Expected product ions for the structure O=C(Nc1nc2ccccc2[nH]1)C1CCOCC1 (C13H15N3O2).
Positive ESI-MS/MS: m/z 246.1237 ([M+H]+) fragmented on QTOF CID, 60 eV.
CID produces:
30-100%	92.050 [C6H6N+]; 134.072 [C7H8N3+]
5-30%	80.050 [C5H6N+]; 107.061; 133.064
0-5%	117.045 [C7H5N2+]; 132.056 [C7H6N3+]; 160.051 [C8H6N3O+]
Ion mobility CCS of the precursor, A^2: 157.2
